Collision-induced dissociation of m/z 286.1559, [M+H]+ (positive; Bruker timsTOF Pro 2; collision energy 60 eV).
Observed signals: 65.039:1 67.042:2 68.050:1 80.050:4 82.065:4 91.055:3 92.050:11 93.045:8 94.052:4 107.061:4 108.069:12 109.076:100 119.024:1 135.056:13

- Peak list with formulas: 135.056 C7H7N2O+, 109.076 C6H9N2+, 108.069 C6H8N2+, 93.045 C5H5N2+, 92.050 C6H6N+
- What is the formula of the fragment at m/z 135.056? C7H7N2O+
- Give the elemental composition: C16H19N3O2
- RDBE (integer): 9
- Name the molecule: 1-[(2R)-1-hydroxy-3-phenylpropan-2-yl]-3-(3-methylpyridin-4-yl)urea
- Enter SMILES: Cc1cnccc1NC(=O)NC(CO)Cc1ccccc1
